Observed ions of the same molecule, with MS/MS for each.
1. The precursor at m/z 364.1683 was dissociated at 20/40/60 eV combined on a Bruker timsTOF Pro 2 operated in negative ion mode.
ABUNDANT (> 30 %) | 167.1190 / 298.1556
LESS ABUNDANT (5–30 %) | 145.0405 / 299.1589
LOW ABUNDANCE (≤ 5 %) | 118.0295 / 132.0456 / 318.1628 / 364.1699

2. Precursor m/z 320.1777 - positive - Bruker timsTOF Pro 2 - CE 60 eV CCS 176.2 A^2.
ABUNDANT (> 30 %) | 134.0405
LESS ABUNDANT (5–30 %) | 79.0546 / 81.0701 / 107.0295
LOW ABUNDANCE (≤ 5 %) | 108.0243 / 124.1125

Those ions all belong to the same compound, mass 319.1701 from 364.1683 as [M+HCOO]-, 319.1704 from 320.1777 as [M+H]+.
FORMULA: C17H22FN3O2
FRAGMENTS: from the [M+HCOO]- precursor, 298.1556 C17H20N3O2-; 167.1190 C9H15N2O-; 145.0405 C8H5N2O-
SMILES: N#Cc1ccc(F)c(CNC(=O)NCCCC2CCCCO2)c1
